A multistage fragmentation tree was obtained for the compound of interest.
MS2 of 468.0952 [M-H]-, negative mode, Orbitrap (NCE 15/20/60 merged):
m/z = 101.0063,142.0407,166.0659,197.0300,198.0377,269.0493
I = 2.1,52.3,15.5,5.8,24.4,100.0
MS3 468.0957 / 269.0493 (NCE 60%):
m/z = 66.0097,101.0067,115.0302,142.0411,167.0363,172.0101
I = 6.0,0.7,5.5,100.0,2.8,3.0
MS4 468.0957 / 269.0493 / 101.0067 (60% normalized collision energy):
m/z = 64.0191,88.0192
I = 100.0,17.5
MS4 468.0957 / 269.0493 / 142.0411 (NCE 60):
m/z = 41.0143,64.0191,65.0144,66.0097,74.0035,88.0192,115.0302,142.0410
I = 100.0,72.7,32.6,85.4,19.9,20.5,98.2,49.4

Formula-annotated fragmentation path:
C25H18N5OS2-, minus C12H9NS gives C13H9N4OS-, minus C9H4N4 gives C4H5OS-
Question: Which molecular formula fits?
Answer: C25H19N5OS2
Question: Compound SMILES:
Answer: CCC(Sc1nnc2c(n1)[nH]c1ccccc12)C(=O)N1c2ccccc2Sc2ccccc21
Question: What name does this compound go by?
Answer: inauhzin
